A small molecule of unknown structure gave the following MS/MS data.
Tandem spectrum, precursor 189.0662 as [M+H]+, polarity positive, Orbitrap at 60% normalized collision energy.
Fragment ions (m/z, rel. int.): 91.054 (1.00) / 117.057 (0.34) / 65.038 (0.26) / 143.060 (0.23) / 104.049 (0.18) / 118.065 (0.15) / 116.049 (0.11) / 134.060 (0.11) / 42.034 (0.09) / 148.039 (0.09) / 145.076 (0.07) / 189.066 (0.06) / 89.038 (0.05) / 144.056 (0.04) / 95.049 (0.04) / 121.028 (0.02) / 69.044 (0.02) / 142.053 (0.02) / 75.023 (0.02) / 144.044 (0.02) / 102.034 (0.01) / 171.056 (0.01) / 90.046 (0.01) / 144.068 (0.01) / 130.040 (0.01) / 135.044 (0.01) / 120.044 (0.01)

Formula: C10H8N2O2
Smiles: O=C(O)c1cccc(-n2ccnc2)c1
Name: 3-(1H-imidazol-1-yl)benzoic acid
